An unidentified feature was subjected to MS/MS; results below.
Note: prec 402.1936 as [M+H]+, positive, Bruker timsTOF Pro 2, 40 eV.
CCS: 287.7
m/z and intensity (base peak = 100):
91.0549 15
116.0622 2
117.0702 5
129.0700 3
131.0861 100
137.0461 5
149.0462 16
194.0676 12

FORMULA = C23H23N5O2
GROUPS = amide; benzene ring; pyrazole; pyrimidine
SMILES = O=C(Cn1[nH]cc2c(=O)ncnc1-2)NC(CCCc1ccccc1)c1ccccc1
NAME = N-(1,4-diphenylbutyl)-2-{4-oxo-1H,2H,4H-pyrazolo[3,4-d]pyrimidin-1-yl}acetamide
